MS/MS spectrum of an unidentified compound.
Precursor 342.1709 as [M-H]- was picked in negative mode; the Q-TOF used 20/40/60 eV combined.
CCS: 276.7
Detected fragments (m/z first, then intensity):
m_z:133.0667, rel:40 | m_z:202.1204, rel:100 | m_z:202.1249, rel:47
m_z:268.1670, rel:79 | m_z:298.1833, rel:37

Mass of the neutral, [M-H]- basis: 342.1709 + 1.0073 = 343.1782 Da
A 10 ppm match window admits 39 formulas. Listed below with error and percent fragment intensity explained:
C20H25NO4 -0.5 ppm, 100%
C10H23F2N7O4 +0.6 ppm, 100%
C15H26ClN5O2 +2.0 ppm, 100%
Coverage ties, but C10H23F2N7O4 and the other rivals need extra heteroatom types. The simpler C20H25NO4 is right (-0.5 ppm; RDBE 9).
My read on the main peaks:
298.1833 C19H24NO2-, loss of carbon dioxide (CO2)
202.1249 C13H16NO-, loss of C7H8O3
133.0667 C9H9O-, loss of C11H15NO3
Structural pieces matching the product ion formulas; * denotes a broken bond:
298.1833 *C1(C(=O)N2CCCC(CO)(Cc3ccccc3)C2)CC=CC1
202.1249 *N1CCCC(CO)(Cc2ccccc2)C1
133.0667 *C(*)(CO)Cc1ccccc1
The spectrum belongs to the C20H25NO4 compound O=C(O)C1(C(=O)N2CCCC(CO)(Cc3ccccc3)C2)CC=CC1.
